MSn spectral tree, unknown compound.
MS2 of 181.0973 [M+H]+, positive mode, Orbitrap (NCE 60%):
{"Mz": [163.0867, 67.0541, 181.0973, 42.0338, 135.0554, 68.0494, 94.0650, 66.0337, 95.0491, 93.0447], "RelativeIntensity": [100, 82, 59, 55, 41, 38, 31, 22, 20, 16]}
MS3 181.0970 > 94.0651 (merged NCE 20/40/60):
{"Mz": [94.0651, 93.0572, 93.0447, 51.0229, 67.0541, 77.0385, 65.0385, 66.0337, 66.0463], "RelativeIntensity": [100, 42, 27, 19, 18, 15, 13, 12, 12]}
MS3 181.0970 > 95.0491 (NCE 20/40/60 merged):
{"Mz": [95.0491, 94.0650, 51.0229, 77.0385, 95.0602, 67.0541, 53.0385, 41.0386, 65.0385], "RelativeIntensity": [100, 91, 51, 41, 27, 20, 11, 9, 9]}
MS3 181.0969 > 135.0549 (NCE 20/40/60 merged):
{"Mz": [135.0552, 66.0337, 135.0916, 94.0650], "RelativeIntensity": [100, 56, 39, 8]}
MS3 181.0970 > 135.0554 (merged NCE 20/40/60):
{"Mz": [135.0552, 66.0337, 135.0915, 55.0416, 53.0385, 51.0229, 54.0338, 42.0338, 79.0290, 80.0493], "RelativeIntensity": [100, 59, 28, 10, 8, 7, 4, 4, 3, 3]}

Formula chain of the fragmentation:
C9H13N2O2+ -(C2H6O)-> C7H7N2O+
C9H13N2O2+ -(C2H6O)-> C7H7N2O+
Q: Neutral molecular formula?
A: C9H12N2O2
Q: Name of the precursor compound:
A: 1-METHYL-4,5,6,7-TETRAHYDRO-1H-INDAZOLE-3-CARBOXYLIC ACID
Q: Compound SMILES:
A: n1(C)nc(C(=O)O)c2c1CCCC2
